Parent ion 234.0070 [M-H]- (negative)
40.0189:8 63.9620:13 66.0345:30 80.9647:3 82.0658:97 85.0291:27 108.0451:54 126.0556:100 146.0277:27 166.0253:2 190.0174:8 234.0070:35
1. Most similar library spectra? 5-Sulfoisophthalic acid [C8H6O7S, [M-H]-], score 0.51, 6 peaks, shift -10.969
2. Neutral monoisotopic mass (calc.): 235.0151
3. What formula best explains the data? C7H9NO6S
4. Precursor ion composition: C7H8NO6S-
5. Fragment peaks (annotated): 190.0174 C6H8NO4S-, 146.0277 C5H8NO2S-, 126.0556 C6H8NO2-, 108.0451 C6H6NO-, 85.0291 C4H5O2-, 82.0658 C5H8N-, 66.0345 C4H4N-, 63.9620 O2S-
6. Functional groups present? carboxylic acid, sulfone, primary amine
7. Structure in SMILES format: O=C(O)C1(N)CS(=O)(=O)C2C(C(=O)O)C21
8. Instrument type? Orbitrap ID-X
9. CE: merged NCE 15/20/60
